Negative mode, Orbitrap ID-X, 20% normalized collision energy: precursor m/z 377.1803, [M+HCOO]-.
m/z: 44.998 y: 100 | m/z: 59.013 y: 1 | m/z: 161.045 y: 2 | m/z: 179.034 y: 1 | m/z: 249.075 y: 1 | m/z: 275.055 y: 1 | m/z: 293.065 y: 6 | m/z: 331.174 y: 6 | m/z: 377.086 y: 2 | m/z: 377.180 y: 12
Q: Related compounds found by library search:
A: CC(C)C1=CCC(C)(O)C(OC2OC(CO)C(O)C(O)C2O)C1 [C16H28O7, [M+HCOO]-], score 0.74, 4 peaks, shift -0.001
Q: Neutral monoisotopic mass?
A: 332.1835
Q: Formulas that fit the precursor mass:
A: C15H23F3N4O (-0.9 ppm), C18H22F2N4 (+2.5 ppm), C16H28O7 (-4.2 ppm); 15 CHNOPSFCl formulas within 5 ppm
Q: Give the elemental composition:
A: C16H28O7
Q: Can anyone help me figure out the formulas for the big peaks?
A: 331.174 C16H27O7-, 44.998 CHO2-
Q: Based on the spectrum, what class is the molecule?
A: Organic oxygen compounds / Organooxygen compounds
Q: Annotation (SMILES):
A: CC1(C)OC2(C)CCC1CC2OC1OC(CO)C(O)C(O)C1O
Q: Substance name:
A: (1R,4S,6R)-1,3,3-Trimethyl-2-oxabicyclo[2.2.2]oct-6-yl beta-D-glucopyranoside
